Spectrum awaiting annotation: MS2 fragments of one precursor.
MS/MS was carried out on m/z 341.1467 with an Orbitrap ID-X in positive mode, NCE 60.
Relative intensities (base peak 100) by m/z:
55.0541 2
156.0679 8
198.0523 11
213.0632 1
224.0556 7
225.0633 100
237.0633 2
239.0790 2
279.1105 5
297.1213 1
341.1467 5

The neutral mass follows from [M+H]+ as 341.1467 - 1.0073 = 340.1394 Da.
formula_candidates=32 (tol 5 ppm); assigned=C17H19F3N2O2; error=-1.3 ppm; rdbe=8
Main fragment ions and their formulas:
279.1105 C15H14F3N2+, loss of C2H6O2
225.0633 C11H8F3N2+, loss of C6H12O2
224.0556 C11H7F3N2+, loss of C6H13O2
198.0523 C10H7F3N+, loss of C7H13NO2
156.0679 C10H8N2+, loss of C7H12F3O2
Fragment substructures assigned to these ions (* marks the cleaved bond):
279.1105 *C1CCN(c2ccnc3cc(C(F)(F)F)ccc23)CC1
198.0523 *c1ccnc2cc(C(F)(F)F)ccc12
The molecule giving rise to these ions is OCCOC1CCN(c2ccnc3cc(C(F)(F)F)ccc23)CC1 (C17H19F3N2O2).
